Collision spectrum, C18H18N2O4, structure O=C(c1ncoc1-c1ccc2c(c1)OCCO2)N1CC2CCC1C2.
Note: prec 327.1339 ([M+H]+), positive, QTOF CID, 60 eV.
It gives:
147.0449 / 100; 163.0395 / 77; 174.0552 / 47; 148.0417 / 32; 135.0450 / 19; 107.0133 / 13; 202.0502 / 9; 91.0550 / 9; 146.0605 / 7; 159.0323 / 6; 118.0649 / 5; 130.0291 / 4; 102.0340 / 4; 175.0397 / 4
Collision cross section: 174.0
